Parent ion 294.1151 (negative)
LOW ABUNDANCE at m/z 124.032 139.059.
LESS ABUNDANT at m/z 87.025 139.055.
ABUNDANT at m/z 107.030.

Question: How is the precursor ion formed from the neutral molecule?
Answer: [M-H]-
Question: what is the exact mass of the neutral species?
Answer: 295.1220
Question: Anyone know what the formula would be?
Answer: C15H18FNO4
Question: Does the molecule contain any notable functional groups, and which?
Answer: carboxylic acid; amide; methoxy; benzene ring; pyrrolidine; aryl fluoride
Question: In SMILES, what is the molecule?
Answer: COCc1cc(C(=O)N2CCC(C)(C(=O)O)C2)ccc1F
Question: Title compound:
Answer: 1-[4-fluoro-3-(methoxymethyl)benzoyl]-3-methylpyrrolidine-3-carboxylic acid
Question: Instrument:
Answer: Bruker timsTOF Pro 2
Question: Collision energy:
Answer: 60 eV
Question: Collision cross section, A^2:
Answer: 169.1
